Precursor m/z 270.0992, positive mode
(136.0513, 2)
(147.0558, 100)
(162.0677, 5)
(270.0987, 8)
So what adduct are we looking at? [M+H]+. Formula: C13H11N5O2. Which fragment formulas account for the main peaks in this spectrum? 162.0677 C8H8N3O+, 147.0558 C8H7N2O+. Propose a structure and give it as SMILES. O=C(NCc1ccc2[nH]c(=O)[nH]c2c1)c1cnccn1. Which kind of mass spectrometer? Bruker timsTOF Pro 2. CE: 20 eV. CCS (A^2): 172.4.
